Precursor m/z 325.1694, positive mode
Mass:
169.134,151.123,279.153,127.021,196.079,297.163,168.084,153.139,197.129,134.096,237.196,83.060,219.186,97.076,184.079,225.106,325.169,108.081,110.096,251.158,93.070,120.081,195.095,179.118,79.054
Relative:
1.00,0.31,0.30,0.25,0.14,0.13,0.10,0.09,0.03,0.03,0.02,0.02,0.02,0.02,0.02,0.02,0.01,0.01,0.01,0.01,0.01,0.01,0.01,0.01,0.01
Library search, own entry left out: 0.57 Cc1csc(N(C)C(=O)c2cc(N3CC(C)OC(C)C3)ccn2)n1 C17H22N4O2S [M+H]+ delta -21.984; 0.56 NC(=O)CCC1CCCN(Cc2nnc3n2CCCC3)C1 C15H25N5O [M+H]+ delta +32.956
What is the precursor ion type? [M+H]+
Formulas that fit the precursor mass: C15H24N4O2S (+0.4 ppm), C14H26ClFN2O3 (+1.6 ppm), C12H22F6N2O (-4.7 ppm), C13H29N2O3PS (-4.7 ppm); 15 CHNOPSFCl formulas within 5 ppm
Identify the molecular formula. C15H24N4O2S
Main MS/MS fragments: 197.129 C10H17N2O2+; 169.134 C9H17N2O+; 153.139 C9H17N2+; 151.123 C9H15N2+
Resolved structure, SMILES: CCCc1nnsc1C(=O)N1CCN(CC(O)C2CC2)CC1
Instrument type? Orbitrap ID-X
Collision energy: NCE 20
